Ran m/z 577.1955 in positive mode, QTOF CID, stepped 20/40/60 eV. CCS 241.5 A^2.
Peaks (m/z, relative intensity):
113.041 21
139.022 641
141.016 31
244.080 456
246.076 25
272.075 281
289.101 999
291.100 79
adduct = [2M+H]+
formula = C15H16N2O2S
fragments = 289.101 C15H17N2O2S+; 272.075 C15H14NO2S+; 244.080 C14H14NOS+; 139.022 C7H7OS+
smiles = Cc1cc(C(=O)Nc2ccc(CC(N)=O)cc2)sc1C
